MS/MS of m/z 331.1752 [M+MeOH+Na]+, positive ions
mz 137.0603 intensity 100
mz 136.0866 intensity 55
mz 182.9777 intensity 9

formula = C14H20N4O2
fragments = 137.0603 C8H9O2+, 136.0866 C7H10N3+
groups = amide; piperazine; pyrimidine
smiles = O=C(C1CCCCO1)N1CCN(c2ncccn2)CC1
instrument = Bruker timsTOF Pro 2
collision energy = 60 eV
